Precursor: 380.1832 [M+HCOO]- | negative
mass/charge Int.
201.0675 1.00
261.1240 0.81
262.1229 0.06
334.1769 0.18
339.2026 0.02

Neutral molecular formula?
C17H25N3O4
What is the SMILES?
CNC(=O)CC1(O)CCCN(C(=O)c2cccnc2OC(C)C)C1
Instrument:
Bruker timsTOF Pro 2
Which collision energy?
20 eV
CCS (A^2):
187.7
